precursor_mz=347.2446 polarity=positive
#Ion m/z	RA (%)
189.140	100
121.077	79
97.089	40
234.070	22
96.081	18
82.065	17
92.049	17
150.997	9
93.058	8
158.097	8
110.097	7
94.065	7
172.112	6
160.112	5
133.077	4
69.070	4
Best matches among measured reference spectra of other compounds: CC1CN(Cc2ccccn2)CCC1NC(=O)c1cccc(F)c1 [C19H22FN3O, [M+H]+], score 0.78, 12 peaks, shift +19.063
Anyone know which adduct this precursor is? [M+H]+
What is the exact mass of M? 346.2369
Formula: C19H30N4O2
Parent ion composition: C19H31N4O2+
Assigned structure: COC(=O)N1CCC(NC2CCN(Cc3ccccn3)CC2C)CC1
Instrument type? Bruker timsTOF Pro 2
CE: 40 eV
Collision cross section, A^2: 193.0
